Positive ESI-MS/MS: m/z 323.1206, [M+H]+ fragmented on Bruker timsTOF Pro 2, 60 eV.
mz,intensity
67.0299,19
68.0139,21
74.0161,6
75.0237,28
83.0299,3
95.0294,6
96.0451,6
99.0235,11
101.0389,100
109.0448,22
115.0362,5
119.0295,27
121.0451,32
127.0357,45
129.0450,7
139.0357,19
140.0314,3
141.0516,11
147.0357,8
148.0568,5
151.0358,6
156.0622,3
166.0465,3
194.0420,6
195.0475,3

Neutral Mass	322.1129
Precursor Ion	C16H17F2N2O3+
Fragments	127.0357 C7H5F2+; 121.0451 C8H6F+; 119.0295 C8H4F+
Diagnostic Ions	109.0448 = fluorobenzyl
Formula	C16H16F2N2O3
Rdbe	9
Groups	amide, benzene ring, aryl fluoride
Smiles	c1ccc(F)c(C2(NC(=O)c3c(CC)noc3C)COC2)c1F
